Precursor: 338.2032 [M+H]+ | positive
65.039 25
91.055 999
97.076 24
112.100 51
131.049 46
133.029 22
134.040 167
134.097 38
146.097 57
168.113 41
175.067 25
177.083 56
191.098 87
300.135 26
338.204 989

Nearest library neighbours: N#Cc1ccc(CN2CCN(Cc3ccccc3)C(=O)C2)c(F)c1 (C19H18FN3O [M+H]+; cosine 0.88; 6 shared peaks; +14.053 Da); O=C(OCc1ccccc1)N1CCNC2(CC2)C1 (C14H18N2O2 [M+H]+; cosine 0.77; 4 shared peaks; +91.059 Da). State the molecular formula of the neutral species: C21H24FN3. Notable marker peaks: 91.055 = benzyl/tropylium. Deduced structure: CC1CCN(Cc2cccc(F)c2C#N)CCN1Cc1ccccc1. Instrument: Bruker timsTOF Pro 2. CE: stepped 20/40/60 eV. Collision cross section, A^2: 174.2.
